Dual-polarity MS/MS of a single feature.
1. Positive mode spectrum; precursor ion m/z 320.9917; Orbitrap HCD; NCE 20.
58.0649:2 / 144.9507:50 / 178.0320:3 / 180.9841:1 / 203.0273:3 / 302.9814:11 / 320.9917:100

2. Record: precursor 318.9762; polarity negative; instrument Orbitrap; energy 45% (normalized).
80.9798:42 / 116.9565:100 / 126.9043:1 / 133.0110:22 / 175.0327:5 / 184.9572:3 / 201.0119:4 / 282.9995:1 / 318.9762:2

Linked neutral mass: 319.9844 from 320.9917 as [M+H]+; 319.9835 from 318.9762 as [M-H]-
Candidate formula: C14H9ClN2OS2. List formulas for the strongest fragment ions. from the [M+H]+ precursor, 302.9814 C14H8ClN2S2+; 144.9507 C5H2ClOS+. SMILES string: O=C(Nc1nc(-c2ccccc2)cs1)c1ccc(Cl)s1.
